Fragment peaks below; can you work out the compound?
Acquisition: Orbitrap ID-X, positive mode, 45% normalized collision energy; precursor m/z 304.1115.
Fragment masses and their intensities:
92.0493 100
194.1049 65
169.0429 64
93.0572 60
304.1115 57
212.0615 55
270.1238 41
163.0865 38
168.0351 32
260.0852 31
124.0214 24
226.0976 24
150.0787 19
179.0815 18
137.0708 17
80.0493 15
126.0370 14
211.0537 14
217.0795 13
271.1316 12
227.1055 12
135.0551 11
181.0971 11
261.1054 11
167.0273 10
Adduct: [M+H]+
Neutral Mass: 303.1041
Fragments: 212.0615 C9H12N2O2S+, 169.0429 C7H9N2OS+, 163.0865 C9H11N2O+, 93.0572 C6H7N+, 92.0493 C6H6N+
Formula: C15H17N3O2S
Groups: alcohol; thioether; pyridine; pyrimidine
Smiles: O=c1nc(SCc2ccncc2)c2c(n1CCO)CCC2
